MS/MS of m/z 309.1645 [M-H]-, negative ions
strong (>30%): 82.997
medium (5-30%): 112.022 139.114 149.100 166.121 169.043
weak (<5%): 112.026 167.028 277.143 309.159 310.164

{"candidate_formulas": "C16H26N2O2S (+0.9 ppm), C21H23FO (-4.9 ppm), C12H22N8S (+9.6 ppm); 26 CHNOPSFCl formulas within 10 ppm", "formula": "C16H26N2O2S", "fragments": "166.121 C10H16NO-, 112.022 C5H6NS-, 82.997 C4H3S-", "groups": "amide, alcohol, secondary amine, thiophene", "smiles": "c1csc(CNC(=O)CNC(C)(CO)C2CCCCC2)c1", "instrument": "Bruker timsTOF Pro 2", "collision_energy": "40 eV", "ccs": "180.5"}
